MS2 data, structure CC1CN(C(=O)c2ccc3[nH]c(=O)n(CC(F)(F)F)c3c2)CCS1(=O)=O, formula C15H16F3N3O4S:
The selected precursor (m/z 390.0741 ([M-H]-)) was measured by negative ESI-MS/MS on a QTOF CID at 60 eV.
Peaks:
127.031=100 C8H3N2-, 90.986=59 C2H3O2S-, 322.068=43
200.082=28 C11H10N3O-, 292.077=21, 230.074=20
194.030=16, 105.001=12 C3H5O2S-, 117.046=11 C7H5N2-
195.037=11 C9H5F2N2O-, 175.032=10 C9H4FN2O-, 210.067=10 C12H8N3O-
